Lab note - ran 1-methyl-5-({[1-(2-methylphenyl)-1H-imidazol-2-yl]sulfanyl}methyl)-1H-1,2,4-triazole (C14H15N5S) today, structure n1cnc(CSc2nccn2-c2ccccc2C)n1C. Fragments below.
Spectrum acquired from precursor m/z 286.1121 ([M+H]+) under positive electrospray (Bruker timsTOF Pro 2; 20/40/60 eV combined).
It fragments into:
91.055|2 / 96.056|10 / 97.064|3 / 103.055|2 / 117.058|5 / 118.066|3 / 128.029|6 / 130.066|8 / 156.069|7 / 157.077|69 / 159.092|46 / 175.034|5 / 189.049|4 / 190.057|11 / 253.133|3 / 286.113|100
